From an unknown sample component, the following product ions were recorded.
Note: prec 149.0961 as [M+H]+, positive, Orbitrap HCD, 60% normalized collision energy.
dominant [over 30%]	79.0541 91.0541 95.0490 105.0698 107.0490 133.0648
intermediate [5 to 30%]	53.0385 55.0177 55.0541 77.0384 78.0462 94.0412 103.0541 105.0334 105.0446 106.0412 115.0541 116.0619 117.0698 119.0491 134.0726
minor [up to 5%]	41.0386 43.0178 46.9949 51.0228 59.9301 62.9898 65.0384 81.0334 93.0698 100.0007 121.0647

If [M+H]+ is correct, the neutral compound is 149.0961 - 1.0073 = 148.0888 Da.
Nothing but C10H12O fits inside 5 ppm (+0.1 ppm off, RDBE 5).
Consistent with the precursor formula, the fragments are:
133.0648 C9H9O+, loss of CH4
107.0490 C7H7O+, loss of propene (C3H6)
105.0698 C8H9+, loss of C2H4O
91.0541 C7H7+, loss of C3H6O
79.0541 C6H7+, loss of C4H6O
78.0462 C6H6+, loss of C4H7O
77.0384 C6H5+, loss of C4H8O
Our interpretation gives Nezukone (C10H12O): CC(C)c1cccc(=O)cc1
What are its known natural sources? Etlingera elatior, Alpinia zerumbet
